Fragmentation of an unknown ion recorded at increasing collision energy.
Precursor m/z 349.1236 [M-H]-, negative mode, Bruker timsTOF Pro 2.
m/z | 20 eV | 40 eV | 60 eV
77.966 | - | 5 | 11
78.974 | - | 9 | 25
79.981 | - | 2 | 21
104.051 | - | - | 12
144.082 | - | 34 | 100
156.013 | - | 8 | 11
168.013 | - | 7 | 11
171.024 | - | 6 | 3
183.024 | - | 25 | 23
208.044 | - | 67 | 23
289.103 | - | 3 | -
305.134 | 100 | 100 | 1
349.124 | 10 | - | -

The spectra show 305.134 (C16H21N2O2S-) as the strongest signal at low energy, with 144.082 (C10H10N-) taking its place at high energy.
fragments	305.134 C16H21N2O2S-; 208.044 C10H10NO2S-; 168.013 C7H6NO2S-; 156.013 C6H6NO2S-; 144.082 C10H10N-; 104.051 C7H6N-; 79.981 H2NO2S-; 78.974 HNO2S-
formula	C17H22N2O4S
smiles	NS(=O)(=O)c1ccc(N2CCCC3(CC=CCC3)C2)c(C(=O)O)c1
